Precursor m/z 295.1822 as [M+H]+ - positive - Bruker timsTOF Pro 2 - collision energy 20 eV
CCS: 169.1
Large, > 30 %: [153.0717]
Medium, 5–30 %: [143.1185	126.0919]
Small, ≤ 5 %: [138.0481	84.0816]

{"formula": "C16H23FN2O2", "groups": "amide, methoxy, secondary amine, benzene ring, piperidine, aryl fluoride", "name": "1-(4-{[1-(5-fluoro-2-methoxyphenyl)ethyl]amino}piperidin-1-yl)ethan-1-one", "smiles": "COc1ccc(F)cc1C(C)NC1CCN(C(C)=O)CC1"}
